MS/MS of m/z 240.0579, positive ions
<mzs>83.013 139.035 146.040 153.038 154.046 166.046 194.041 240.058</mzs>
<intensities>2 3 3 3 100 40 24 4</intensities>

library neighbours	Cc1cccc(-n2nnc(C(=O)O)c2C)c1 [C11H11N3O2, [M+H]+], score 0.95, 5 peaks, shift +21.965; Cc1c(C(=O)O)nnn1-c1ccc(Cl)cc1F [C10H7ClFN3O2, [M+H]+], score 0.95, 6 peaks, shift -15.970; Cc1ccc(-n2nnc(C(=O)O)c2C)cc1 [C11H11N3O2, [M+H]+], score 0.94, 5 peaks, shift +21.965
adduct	[M+H]+
formula	C10H7F2N3O2
rdbe	8
smiles	Cc1c(C(=O)O)nnn1-c1ccc(F)c(F)c1
instrument	Orbitrap ID-X
collision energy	NCE 30%
